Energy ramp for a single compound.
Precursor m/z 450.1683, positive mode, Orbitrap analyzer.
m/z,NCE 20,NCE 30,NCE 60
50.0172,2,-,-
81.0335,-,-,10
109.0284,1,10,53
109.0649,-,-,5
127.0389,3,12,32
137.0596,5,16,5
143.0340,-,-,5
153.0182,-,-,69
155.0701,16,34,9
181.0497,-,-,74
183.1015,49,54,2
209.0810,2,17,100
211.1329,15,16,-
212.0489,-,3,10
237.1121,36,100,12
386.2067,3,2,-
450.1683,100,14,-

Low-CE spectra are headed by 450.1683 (C21H28N3O6S+); high-CE spectra are headed by 209.0810 (C11H13O4+).
ADDUCT	[M+H]+
FORMULA	C21H27N3O6S
SMILES	CCOc1cc(C(=O)Nc2ccc3c(c2)N(C)S(=O)(=O)N3C)cc(OCC)c1OCC
